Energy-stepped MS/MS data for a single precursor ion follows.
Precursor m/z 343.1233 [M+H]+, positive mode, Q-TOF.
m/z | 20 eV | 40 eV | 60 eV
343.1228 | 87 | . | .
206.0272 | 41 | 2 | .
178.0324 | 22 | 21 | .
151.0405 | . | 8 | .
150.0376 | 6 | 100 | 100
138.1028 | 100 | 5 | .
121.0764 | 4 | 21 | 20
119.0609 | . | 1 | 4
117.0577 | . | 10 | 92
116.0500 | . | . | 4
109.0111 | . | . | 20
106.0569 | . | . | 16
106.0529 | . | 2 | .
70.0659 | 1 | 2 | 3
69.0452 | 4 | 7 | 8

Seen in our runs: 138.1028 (C7H12N3+) tops the low-energy scan, 150.0376 (C8H8NS+) tops the high-energy scan.
1. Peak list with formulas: 206.0272 C10H8NO2S+, 178.0324 C9H8NOS+, 150.0376 C8H8NS+, 138.1028 C7H12N3+, 121.0764 C7H9N2+, 117.0577 C8H7N+, 109.0111 C6H5S+
2. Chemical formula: C17H18N4O2S
3. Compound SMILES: O=C1CSc2ccccc2N1CC(=O)N1CCCC1c1ncc[nH]1
